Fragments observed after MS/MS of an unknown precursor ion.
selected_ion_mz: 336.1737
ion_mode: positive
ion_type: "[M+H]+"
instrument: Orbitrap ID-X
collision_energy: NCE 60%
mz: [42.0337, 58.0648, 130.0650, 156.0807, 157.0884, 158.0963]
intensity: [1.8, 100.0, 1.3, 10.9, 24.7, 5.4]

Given [M+H]+, one obtains M = 336.1737 - 1.0073 = 335.1664 Da.
Accurate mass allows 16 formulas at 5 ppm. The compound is C17H25N3O2S (-1.0 ppm, 7 rings plus double bonds).
Reading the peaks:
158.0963 C11H12N+, loss of C6H14N2O2S
157.0884 C11H11N+, loss of C6H15N2O2S
156.0807 C11H10N+, loss of C6H16N2O2S
58.0648 C3H8N+, loss of C14H18N2O2S; dimethyliminium
Chemical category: Indoles and derivatives / Tryptamines and derivatives
The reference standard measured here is Almotriptan, C17H25N3O2S, CN(C)CCc1c[nH]c2ccc(CS(=O)(=O)N3CCCC3)cc12.
